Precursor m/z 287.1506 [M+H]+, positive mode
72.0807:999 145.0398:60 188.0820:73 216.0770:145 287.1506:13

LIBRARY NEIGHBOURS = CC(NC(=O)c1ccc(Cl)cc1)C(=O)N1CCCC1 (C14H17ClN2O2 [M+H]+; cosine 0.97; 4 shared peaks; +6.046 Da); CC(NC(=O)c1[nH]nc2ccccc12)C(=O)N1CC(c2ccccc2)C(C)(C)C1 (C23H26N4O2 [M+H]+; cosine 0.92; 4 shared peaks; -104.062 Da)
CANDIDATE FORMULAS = C15H18N4O2 (+1.2 ppm), C11H23FO7 (+1.9 ppm), C10H21F3N4S (-2.0 ppm), C15H26OS2 (+2.9 ppm), C12H22ClF3N2 (+3.4 ppm); 11 CHNOPSFCl formulas within 5 ppm
FORMULA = C15H18N4O2
FRAGMENTS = 216.0770 C11H10N3O2+, 188.0820 C10H10N3O+, 145.0398 C8H5N2O+, 72.0807 C4H10N+
GROUPS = amide; benzene ring; pyrrolidine; pyrazole
SMILES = CC(NC(=O)c1ccc2cn[nH]c2c1)C(=O)N1CCCC1
INSTRUMENT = Orbitrap ID-X
COLLISION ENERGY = NCE 15%
